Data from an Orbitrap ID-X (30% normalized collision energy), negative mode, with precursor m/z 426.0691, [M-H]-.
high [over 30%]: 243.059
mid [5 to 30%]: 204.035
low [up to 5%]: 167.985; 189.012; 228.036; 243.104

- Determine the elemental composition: C21H18ClN3O3S
- Compound: N-(3-chloro-4-methoxyphenyl)-2-[6-(4-methoxyphenyl)imidazo[2,1-b][1,3]thiazol-3-yl]acetamide
- Deduced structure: COc1ccc(-c2cn3c(CC(=O)Nc4ccc(OC)c(Cl)c4)csc3n2)cc1
